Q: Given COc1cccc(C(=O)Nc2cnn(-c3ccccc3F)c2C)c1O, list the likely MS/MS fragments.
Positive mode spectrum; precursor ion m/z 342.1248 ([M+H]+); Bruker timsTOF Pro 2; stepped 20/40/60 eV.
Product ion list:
77.0389 6 C6H5+
81.0451 6 C4H5N2+
82.0529 6 C4H6N2+
93.0340 5 C6H5O+
95.0296 3 C6H4F+
108.0211 13
122.0406 4
123.0442 3 C7H7O2+
128.0502 4
136.0161 12
136.0562 12
145.0766 3
146.0404 3 C9H5FN+
148.0562 16
151.0395 65 C8H7O3+
155.0608 3 C10H7N2+
172.0876 5
175.0673 46 C10H8FN2+
192.0940 56 C10H11FN3+
342.1260 100 C18H17FN3O3+
CCS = 181.1
